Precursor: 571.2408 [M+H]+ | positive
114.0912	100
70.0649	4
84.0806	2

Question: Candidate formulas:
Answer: C21H31F5N8O5 (-0.4 ppm), C29H30N8O5 (-0.7 ppm), C19H39N8O8PS (-2.4 ppm), C20H45Cl2N4O8P (-3.0 ppm), C19H36F5N6O6P (-3.3 ppm); 270 CHNOPSFCl formulas within 5 ppm
Question: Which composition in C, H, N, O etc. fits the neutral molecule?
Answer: C29H30N8O5
Question: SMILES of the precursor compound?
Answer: CCn1c(-c2nonc2N)nc2cnc(Oc3cccc(NC(=O)c4ccc(OCCN5CCOCC5)cc4)c3)cc21
Question: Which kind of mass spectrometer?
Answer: Orbitrap ID-X
Question: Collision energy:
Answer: 45% (normalized)
